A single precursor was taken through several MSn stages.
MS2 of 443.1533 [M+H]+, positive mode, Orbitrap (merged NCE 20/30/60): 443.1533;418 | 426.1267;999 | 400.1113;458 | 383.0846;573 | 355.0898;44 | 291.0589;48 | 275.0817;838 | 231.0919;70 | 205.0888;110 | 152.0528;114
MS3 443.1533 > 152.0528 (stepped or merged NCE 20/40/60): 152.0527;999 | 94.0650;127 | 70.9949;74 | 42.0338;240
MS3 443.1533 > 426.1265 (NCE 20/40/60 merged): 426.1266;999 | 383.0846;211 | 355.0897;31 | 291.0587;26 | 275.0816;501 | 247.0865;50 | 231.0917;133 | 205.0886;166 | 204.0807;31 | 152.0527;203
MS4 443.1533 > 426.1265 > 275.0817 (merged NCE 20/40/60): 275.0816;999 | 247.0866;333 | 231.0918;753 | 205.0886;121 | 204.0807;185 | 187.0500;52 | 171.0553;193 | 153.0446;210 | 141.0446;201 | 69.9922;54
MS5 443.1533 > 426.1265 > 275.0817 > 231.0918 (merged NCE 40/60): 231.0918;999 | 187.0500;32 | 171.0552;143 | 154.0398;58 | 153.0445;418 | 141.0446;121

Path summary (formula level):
C25H23N4O2S+ -(C17H13N3O2)-> C8H10NS+
C25H23N4O2S+ -(H3N)-> C25H20N3O2S+
1. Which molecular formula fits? C25H22N4O2S
2. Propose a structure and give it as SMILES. CN1CCc2c(sc(NC(=O)c3cc(-c4ccccc4)nc4ccccc34)c2C(N)=O)C1
